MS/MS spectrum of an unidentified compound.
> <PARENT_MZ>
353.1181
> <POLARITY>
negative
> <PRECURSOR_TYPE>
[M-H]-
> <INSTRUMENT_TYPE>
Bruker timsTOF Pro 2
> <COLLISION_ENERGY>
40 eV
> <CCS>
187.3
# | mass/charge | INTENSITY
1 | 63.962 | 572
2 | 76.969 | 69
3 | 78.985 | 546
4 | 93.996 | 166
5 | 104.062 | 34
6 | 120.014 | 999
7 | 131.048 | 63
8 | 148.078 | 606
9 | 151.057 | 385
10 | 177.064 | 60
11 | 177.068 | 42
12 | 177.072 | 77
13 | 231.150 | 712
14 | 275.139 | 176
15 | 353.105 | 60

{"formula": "C16H22N2O5S", "smiles": "CS(=O)(=O)N1CCCN(C(=O)CCc2ccc(C(=O)O)cc2)CC1", "name": "4-[3-(4-methanesulfonyl-1,4-diazepan-1-yl)-3-oxopropyl]benzoic acid"}
